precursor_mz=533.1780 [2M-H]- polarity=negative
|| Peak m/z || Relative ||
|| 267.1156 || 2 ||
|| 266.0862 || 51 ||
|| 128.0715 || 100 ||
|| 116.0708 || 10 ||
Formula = C13H17NO3S
Fragments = 266.0862 C13H16NO3S-, 128.0715 C6H10NO2-, 116.0708 C5H10NO2-
Rdbe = 6
Smiles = Cc1ccc(CC(=O)N2CCCC(C(=O)O)C2)s1
Name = 1-[2-(5-methylthiophen-2-yl)acetyl]piperidine-3-carboxylic acid
Instrument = Bruker timsTOF Pro 2
Collision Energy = 40 eV
Ccs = 225.7
